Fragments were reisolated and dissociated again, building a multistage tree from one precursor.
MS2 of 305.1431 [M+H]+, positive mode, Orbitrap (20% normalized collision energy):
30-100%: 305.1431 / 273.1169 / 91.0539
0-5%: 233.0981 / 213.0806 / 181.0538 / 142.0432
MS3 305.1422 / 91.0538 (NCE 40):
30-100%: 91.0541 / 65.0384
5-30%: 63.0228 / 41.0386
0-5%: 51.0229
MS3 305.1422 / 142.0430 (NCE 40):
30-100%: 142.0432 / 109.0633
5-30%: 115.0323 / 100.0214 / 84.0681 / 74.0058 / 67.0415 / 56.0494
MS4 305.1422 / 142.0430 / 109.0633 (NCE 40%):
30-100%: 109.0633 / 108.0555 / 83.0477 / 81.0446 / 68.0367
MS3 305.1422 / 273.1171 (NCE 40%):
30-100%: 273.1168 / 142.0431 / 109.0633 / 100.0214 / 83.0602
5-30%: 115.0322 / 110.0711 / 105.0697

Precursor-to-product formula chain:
C15H21N4OS+, minus C8H14N4OS gives C7H7+
C15H21N4OS+, minus C10H13NO gives C5H8N3S+, minus HS gives C5H7N3+
C15H21N4OS+, minus CH4O gives C14H17N4S+
Formula: C15H20N4OS
Smiles: COCc1nsc(N2CCN(Cc3ccccc3)CC2)n1
